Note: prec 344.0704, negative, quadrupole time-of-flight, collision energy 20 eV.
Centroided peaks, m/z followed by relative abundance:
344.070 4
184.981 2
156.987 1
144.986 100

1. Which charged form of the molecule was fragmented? [M-H]-
2. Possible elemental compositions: C15H17ClFNO5 (-0.7 ppm), C10H16N7O3PS (+1.1 ppm), C16H12F5NO2 (-3.3 ppm), C13H22ClF2NOS2 (-6.6 ppm), C11H21FNO6PS (-10.0 ppm); 95 CHNOPSFCl formulas within 10 ppm
3. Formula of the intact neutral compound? C15H17ClFNO5
4. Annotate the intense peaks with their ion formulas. 144.986 C6H3ClFO-
5. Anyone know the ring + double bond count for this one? 7
6. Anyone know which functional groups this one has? carboxylic acid; amide; benzene ring; aryl fluoride; aryl chloride
7. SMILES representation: O=C(O)CN(C(=O)COc1ccc(F)c(Cl)c1)C1CCOCC1
